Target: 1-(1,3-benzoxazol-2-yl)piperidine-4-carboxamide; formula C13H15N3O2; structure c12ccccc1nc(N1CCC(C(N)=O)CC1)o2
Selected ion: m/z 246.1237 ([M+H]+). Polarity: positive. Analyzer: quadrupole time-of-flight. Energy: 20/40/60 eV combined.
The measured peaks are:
<246.124, 100>(C13H16N3O2+) <147.056, 66>(C8H7N2O+) <229.098, 56>(C13H13N2O2+) <201.103, 49>(C12H13N2O+) <173.072, 25>(C10H9N2O+) <134.050, 4>(C7H6N2O+) <77.039, 4>(C6H5+) <133.053, 3> <120.044, 3>(C7H6NO+) <119.037, 3>(C7H5NO+) <135.055, 3>(C7H7N2O+) <146.061, 2>(C9H8NO+) <93.034, 2>(C6H5O+)
